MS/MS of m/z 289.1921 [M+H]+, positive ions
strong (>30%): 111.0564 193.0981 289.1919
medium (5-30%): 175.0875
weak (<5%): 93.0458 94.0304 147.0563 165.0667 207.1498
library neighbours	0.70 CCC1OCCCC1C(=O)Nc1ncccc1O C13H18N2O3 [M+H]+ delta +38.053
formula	C17H24N2O2
fragments	207.1498 C12H19N2O+; 193.0981 C10H13N2O2+; 175.0875 C10H11N2O+; 111.0564 C5H7N2O+; 94.0304 C5H4NO+
smiles	O=C(Nc1ncccc1OCC1CCCCC1)C1CCC1
name	N-[3-(cyclohexylmethoxy)pyridin-2-yl]cyclobutanecarboxamide
instrument	Bruker timsTOF Pro 2
collision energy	20/40/60 eV combined
ccs	174.2
